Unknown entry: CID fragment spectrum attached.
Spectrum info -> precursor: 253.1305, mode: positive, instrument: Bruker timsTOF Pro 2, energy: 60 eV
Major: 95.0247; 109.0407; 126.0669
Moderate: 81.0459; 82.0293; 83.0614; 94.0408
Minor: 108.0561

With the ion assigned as [M+H]+, the free molecule has mass 253.1305 - 1.0073 = 252.1232.
10 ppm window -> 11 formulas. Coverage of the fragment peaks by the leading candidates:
C8H17FN4O4 -0.6 ppm, 95%
C9H21N2O4P -2.7 ppm, 81%
C10H21ClN2O3 -3.4 ppm, 61%
C11H16N4O3 +3.9 ppm, 100%
Note: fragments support C11H16N4O3 best. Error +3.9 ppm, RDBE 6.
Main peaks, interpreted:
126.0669 C5H8N3O+, loss of C6H9NO2
109.0407 C5H5N2O+, loss of C6H12N2O2
95.0247 C4H3N2O+, loss of C7H14N2O2
94.0408 C4H4N3+, loss of C7H13NO3
82.0293 C4H4NO+, loss of C7H13N3O2
Fragment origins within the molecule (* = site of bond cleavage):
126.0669 *Nc1ccnc(OC)n1
109.0407 *c1ccnc(OC)n1
95.0247 *Oc1nccc(*)n1
94.0408 *Nc1ccnc(*)n1
Compound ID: 3-[1-(hydroxymethyl)cyclobutyl]-1-(2-methoxypyrimidin-4-yl)urea; molecular formula C11H16N4O3; SMILES COc1nccc(NC(=O)NC2(CO)CCC2)n1
